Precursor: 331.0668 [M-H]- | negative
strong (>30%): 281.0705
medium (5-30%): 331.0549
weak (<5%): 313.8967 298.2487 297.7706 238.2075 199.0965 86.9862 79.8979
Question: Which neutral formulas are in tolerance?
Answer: C11H18F2O7S (-0.2 ppm), C14H15ClF2N2O3 (+0.5 ppm), C13H15F2N2O4P (+1.0 ppm), C14H17FO6S (+3.3 ppm), C15H10F2N4O3 (+6.0 ppm); 91 CHNOPSFCl formulas within 10 ppm
Question: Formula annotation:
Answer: C14H15ClF2N2O3
Question: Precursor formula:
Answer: C14H14ClF2N2O3-
Question: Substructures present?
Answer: amide, lactam, benzene ring, aryl chloride
Question: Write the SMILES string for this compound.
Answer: O=C1CCCC(CNC(=O)c2cc(Cl)ccc2OC(F)F)N1
Question: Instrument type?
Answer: Bruker timsTOF Pro 2
Question: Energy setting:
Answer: 20 eV
Question: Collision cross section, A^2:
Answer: 180.9
